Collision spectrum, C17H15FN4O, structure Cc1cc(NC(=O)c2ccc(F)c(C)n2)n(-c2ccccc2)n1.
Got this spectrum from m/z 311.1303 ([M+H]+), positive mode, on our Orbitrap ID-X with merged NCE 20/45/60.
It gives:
```text
83.029 : 2
110.040 : 2 C6H5FN+
112.055 : 21 C6H7FN+
128.050 : 40
131.060 : 4
156.045 : 13
159.055 : 4
200.082 : 38 C11H10N3O+
293.120 : 3 C17H14FN4+
311.130 : 100 C17H16FN4O+
```
